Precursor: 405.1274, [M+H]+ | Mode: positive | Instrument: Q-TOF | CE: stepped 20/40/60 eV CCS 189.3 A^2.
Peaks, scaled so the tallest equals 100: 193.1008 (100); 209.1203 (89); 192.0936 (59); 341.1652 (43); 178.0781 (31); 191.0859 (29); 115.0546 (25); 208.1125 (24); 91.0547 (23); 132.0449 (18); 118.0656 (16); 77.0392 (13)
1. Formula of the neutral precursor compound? C23H20N2O3S
2. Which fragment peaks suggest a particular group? 91.0547 = benzyl/tropylium, 77.0392 = phenyl
3. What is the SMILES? O=S(=O)(Cc1noc2ccccc12)N1CCc2ccccc2C1c1ccccc1
